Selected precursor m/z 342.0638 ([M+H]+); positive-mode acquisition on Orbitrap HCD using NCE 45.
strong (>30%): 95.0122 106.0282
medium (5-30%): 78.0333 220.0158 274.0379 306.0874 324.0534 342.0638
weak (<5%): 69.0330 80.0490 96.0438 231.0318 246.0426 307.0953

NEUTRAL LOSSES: H2O (water) to 324.0534
FORMULA: C17H12ClN3O3
SMILES: O=C(Nc1ccc(NC(=O)c2ccco2)c(Cl)c1)c1cccnc1
